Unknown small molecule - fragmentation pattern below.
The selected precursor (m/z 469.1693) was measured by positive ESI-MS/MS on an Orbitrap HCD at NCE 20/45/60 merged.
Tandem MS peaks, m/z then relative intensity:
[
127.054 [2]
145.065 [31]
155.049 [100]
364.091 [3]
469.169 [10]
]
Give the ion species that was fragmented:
[M+H]+
Suggest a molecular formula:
C27H24N4O2S
Structural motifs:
amide, alcohol, tertiary amine, benzene ring, pyrrolidine, imidazole, thiazole
Structural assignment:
O=C(Nc1ccccc1-c1cn2c(CN3CCC(O)C3)csc2n1)c1ccc2ccccc2c1
